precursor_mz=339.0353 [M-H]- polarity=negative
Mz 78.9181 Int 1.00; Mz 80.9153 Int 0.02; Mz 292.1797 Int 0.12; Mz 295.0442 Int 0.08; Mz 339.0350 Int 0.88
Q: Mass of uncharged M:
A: 340.0423
Q: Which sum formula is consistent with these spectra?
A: C14H17BrN2O3
Q: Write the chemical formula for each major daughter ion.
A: 295.0442 C13H16BrN2O-, 78.9181 Br-
Q: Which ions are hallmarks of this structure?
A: 78.9181 = bromide
Q: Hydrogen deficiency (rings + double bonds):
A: 7
Q: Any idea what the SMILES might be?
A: C1CCCC(CCC(=O)O)N1C(=O)c1ccc(Br)cn1
Q: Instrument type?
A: Bruker timsTOF Pro 2
Q: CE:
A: 20/40/60 eV combined
Q: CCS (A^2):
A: 180.1
